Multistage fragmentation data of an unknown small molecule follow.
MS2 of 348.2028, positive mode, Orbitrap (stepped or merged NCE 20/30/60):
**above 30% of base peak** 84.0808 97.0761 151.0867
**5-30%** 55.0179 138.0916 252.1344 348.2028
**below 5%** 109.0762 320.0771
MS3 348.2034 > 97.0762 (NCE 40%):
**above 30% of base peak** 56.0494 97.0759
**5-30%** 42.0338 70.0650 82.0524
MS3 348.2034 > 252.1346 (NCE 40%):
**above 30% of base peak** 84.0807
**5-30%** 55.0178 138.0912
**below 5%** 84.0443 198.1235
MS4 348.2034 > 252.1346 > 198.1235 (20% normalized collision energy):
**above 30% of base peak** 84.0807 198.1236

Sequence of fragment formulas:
C17H26N5O3+ -(C12H17N3O3)-> C5H9N2+
C17H26N5O3+ -(C5H8N2)-> C12H18N3O3+ -(C3H2O)-> C9H16N3O2+
Q: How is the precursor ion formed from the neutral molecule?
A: [M+H]+
Q: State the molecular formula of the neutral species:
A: C17H25N5O3
Q: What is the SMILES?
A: Cc1cc(C)n(CCC(=O)N2CCCC(OCc3nc(C)no3)C2)n1
Q: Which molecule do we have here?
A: 3-(3,5-DIMETHYL-1H-PYRAZOL-1-YL)-1-{3-[(3-METHYL-1,2,4-OXADIAZOL-5-YL)METHOXY]PIPERIDIN-1-YL}PROPAN-1-ONE
